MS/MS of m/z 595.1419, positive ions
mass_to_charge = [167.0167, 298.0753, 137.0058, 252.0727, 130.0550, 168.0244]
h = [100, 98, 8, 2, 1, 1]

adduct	[2M+H]+
formula	C13H15NO5S
fragments	298.0753 C13H16NO5S+; 167.0167 C8H7O2S+; 137.0058 C7H5OS+
rdbe	7
name	4-{4H,6H,7H-thieno[3,2-c]pyran-2-carbonyl}morpholine-2-carboxylic acid
smiles	O=C(O)C1CN(C(=O)c2cc3c(s2)CCOC3)CCO1
instrument	Bruker timsTOF Pro 2
collision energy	stepped 20/40/60 eV
ccs	216.2
